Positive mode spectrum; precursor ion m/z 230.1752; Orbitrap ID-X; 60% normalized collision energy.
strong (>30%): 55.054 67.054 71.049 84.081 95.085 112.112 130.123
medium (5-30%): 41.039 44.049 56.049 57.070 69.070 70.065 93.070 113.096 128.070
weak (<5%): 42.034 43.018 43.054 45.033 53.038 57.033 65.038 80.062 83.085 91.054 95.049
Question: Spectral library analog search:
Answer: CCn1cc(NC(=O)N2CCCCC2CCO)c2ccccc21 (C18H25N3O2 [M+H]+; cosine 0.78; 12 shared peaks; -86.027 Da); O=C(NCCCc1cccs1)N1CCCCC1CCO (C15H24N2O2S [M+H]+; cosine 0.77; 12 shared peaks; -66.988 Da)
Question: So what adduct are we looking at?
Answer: [M+H]+
Question: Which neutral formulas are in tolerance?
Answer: C12H23NO3 (+0.6 ppm)
Question: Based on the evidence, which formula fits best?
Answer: C12H23NO3
Question: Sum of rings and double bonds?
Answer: 2
Question: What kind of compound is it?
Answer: Organoheterocyclic compounds > Piperidines > Piperidinecarboxylic acids and derivatives
Question: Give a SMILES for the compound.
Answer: CCC(C)OC(=O)N1CCCCC1CCO
Question: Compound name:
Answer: Icaridin
